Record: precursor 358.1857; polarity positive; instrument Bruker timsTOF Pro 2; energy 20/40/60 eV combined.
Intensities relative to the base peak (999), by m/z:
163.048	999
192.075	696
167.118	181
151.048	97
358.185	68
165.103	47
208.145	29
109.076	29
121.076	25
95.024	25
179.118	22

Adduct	[M+H]+
Neutral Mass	357.1776
Formula	C16H22F3N5O
Groups	secondary amine, imidazole, pyrazole, trifluoromethyl
Smiles	CCn1nccc1C1OCCC1CNCc1nccn1CC(F)(F)F
